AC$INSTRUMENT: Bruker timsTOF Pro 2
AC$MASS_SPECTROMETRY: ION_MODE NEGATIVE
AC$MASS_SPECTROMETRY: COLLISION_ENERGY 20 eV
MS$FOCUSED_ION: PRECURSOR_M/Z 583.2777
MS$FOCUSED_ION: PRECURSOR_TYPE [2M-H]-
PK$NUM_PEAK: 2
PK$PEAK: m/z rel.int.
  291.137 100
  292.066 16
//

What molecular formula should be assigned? C15H20N2O4
Identify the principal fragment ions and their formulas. 291.137 C15H19N2O4-
